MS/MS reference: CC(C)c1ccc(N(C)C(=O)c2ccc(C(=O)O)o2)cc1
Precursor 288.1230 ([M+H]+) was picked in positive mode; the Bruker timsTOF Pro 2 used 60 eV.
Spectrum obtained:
{77.0397 | 29 <C6H5+>; 95.0135 | 85 <C5H3O2+>; 106.0659 | 39 <C7H8N+>; 132.0813 | 13 <C9H10N+>; 133.0882 | 11 <C9H11N+>; 139.0033 | 100 <C6H3O4+>; 144.0817 | 14 <C10H10N+>; 152.0349 | 14 <C7H6NO3+>}
CCS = 170.7
